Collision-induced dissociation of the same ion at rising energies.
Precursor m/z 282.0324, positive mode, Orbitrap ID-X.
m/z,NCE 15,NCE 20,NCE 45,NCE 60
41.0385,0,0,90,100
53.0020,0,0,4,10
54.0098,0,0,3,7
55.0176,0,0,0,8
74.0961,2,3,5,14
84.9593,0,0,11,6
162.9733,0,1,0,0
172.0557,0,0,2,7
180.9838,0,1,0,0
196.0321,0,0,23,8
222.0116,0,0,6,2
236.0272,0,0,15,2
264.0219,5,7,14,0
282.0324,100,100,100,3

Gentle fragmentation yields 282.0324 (C13H10ClFNO3+) as the main ion, while stronger fragmentation makes 41.0385 (C3H5+) the main ion.
ADDUCT: [M+H]+
FORMULA: C13H9ClFNO3
SMILES: OC(=O)c1cn(C2CC2)c2cc(Cl)c(F)cc2c1=O
